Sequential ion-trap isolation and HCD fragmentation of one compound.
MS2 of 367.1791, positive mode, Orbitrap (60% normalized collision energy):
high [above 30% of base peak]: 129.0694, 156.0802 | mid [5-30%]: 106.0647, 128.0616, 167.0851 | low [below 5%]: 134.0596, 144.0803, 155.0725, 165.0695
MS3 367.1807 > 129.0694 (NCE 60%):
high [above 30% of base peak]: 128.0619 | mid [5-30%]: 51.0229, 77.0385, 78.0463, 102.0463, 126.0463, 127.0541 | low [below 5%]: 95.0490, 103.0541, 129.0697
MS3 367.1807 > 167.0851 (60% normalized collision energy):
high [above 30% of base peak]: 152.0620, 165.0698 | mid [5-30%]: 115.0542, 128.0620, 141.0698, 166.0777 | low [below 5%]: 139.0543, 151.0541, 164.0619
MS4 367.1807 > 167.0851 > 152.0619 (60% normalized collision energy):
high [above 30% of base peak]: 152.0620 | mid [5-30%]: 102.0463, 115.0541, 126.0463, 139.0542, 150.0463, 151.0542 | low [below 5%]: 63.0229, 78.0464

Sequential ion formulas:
C25H23N2O+ -(C15H14N2O)-> C10H9+
C25H23N2O+ -(C12H12N2O)-> C13H11+ -(CH3)-> C12H8+
{"adduct": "[M+H]+", "formula": "C25H22N2O", "smiles": "O=C(C(c1ccccc1)c1ccccc1)N1CCc2[nH]c3ccccc3c2C1"}
